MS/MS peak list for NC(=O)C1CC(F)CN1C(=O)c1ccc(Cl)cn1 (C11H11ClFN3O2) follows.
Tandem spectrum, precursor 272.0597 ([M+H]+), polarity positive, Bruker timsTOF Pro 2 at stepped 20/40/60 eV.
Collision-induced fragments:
75.011;0.04,
76.019;0.18,
111.995;1.00 = C5H3ClN+,
139.990;0.36 = C6H3ClNO+,
227.039;0.68 = C10H9ClFN2O+,
255.036;0.03
CCS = 244.1
